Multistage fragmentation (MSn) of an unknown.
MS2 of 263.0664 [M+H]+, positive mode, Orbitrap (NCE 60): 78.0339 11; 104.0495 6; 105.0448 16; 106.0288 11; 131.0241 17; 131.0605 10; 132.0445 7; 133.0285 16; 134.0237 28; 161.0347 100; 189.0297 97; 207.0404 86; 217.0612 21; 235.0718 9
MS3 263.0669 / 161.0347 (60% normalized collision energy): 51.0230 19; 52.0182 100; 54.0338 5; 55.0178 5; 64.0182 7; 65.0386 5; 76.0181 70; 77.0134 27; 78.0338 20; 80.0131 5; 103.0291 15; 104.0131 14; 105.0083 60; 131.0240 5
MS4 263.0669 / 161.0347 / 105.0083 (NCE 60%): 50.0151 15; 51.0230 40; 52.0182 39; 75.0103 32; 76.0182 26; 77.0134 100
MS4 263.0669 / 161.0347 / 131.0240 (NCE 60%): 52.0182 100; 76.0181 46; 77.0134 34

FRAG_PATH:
C12H11N2O5+, minus C4H6O3 gives C8H5N2O2+, minus C3H4O gives C5HN2O+
C12H11N2O5+, minus C4H6O3 gives C8H5N2O2+, minus CH2O gives C7H3N2O+
FORMULA	C12H10N2O5
CLASS	Diazanaphthalenes / Benzodiazines
SMILES	CCn1nc(C(=O)O)c(=O)c2cc3c(cc21)OCO3
NAME	cinoxacin
